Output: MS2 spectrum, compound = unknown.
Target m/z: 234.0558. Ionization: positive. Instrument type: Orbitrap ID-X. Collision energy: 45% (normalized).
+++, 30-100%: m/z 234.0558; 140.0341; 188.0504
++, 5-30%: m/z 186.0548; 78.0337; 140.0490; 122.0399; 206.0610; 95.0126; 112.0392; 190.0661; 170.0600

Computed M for [M+H]+: 234.0558 - 1.0073 = 233.0485
5 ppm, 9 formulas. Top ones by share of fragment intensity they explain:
C10H10F3NS -0.3 ppm, 46%
C12H8FNO3 -1.3 ppm, 100%
C6H9FN5O2P +3.2 ppm, 45%
Evidence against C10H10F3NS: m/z 188.0504 is matched only by C11H7FNO+ from C12H8FNO3.
Fragment-based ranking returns C12H8FNO3; error = -1.3 ppm, RDBE = 9.
Annotated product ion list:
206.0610 C11H9FNO2+, loss of carbon monoxide (CO)
190.0661 C11H9FNO+, loss of carbon dioxide (CO2)
188.0504 C11H7FNO+, loss of formic acid (or H2O + CO) (CH2O2)
186.0548 C11H8NO2+, loss of CHFO
170.0600 C11H8NO+, loss of CHFO2
140.0490 C10H6N+, loss of C2H3FO3
140.0341 C6H6NO3+, loss of C6H3F
112.0392 C5H6NO2+, loss of C7H3FO
78.0337 C5H4N+, loss of C7H5FO3
Candidate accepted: O=c1ccc(C(=O)O)cn1-c1ccccc1F, C12H8FNO3.
